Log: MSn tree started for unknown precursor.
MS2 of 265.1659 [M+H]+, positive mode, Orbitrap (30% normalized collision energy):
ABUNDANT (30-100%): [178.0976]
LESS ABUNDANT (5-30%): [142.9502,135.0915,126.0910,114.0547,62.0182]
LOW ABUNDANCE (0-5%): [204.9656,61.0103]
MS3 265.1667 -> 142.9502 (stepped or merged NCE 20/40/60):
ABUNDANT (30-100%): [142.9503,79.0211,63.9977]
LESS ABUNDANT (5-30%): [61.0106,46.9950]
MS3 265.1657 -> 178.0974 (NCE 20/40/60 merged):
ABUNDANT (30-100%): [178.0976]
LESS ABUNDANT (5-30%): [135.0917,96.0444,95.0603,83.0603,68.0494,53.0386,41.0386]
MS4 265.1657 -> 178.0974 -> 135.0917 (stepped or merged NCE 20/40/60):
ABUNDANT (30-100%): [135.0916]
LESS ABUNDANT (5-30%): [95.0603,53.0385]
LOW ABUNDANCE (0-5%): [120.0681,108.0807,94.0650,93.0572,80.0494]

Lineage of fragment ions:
C13H21N4O2+ -(C4H9NO)-> C9H12N3O+ -(CHNO)-> C8H11N2+
Question: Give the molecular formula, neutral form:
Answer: C13H20N4O2
Question: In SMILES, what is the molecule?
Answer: Cc1cnn(C2CCN(C(=O)N3CCOCC3)C2)c1
